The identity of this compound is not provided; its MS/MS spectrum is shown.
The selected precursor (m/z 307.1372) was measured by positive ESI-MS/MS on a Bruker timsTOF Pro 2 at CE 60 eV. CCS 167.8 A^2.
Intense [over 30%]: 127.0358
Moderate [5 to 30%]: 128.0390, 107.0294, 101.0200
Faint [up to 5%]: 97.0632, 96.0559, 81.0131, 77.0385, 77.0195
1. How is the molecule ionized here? [M+H]+
2. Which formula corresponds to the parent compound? C15H16F2N4O
3. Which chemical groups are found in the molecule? urea, benzene ring, pyrazole, aryl fluoride
4. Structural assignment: Cc1cnn(Cc2cc(F)ccc2F)c1NC(=O)NC1CC1
